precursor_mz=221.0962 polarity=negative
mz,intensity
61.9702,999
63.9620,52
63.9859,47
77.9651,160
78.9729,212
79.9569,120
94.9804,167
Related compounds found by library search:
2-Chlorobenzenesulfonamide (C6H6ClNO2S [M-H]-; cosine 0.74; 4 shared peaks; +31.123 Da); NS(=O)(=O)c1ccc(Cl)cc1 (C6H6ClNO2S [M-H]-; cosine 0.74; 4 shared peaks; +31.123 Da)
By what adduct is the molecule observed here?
[M-H]-
What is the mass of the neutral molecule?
222.1038
Which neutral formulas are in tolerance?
C11H14F4 (+1.4 ppm), C8H18N2O3S (-1.5 ppm), C6H12F2N6O (-2.7 ppm), C16H14O (-4.5 ppm); 5 CHNOPSFCl formulas within 5 ppm
Molecular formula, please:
C8H18N2O3S
Major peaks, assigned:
79.9569 O3S-, 63.9859 H2NOS-, 61.9702 NOS-
Canonical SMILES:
CCCCS(=N)(=O)CCC(N)C(=O)O
Any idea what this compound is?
l-buthionine sulfoximine
Instrument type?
Orbitrap ID-X
Collision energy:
NCE 60%
